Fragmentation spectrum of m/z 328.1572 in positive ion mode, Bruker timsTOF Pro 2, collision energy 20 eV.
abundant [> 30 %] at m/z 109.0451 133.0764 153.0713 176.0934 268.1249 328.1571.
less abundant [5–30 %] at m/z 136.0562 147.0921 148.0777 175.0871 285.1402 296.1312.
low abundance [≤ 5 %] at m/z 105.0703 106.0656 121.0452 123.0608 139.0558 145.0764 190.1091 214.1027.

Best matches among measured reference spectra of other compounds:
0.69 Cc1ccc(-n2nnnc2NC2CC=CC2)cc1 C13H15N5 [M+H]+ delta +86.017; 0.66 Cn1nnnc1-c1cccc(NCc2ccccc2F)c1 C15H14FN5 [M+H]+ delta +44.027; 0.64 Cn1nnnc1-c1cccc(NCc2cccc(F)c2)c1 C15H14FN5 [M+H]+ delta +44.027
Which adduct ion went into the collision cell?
[M+H]+
State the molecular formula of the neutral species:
C17H18FN5O
Give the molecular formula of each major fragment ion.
296.1312 C16H15FN5+, 176.0934 C8H10N5+, 153.0713 C9H10FO+, 148.0777 C9H10NO+, 139.0558 C8H8FO+, 136.0562 C8H7FN+, 123.0608 C8H8F+, 109.0451 C7H6F+
Loss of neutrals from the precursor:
CH4O (methanol) to 296.1312
Functional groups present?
methoxy, benzene ring, aryl fluoride
Identify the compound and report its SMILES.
COC(CNc1nnnn1-c1ccc(C)cc1)c1ccc(F)cc1
